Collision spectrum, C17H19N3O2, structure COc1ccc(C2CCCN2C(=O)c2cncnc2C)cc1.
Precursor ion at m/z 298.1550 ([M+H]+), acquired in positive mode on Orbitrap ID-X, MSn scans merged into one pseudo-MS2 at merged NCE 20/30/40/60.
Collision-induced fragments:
- high, > 30 %: 176.1071,133.0885,161.0961
- mid, 5–30 %: 121.0395,66.0337,161.0835,298.1552,229.0974,93.0446,91.0541,146.0725,121.0647,123.0552,94.0285,103.0541,53.0021,104.0494,105.0572,131.0490,190.0975
